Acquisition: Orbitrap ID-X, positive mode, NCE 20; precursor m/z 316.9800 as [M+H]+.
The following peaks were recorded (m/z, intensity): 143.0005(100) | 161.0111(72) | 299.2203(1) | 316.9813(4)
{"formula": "C10H10BrClN4O", "smiles": "Cc1nn(C(=O)c2nn(C)cc2Cl)c(C)c1Br"}
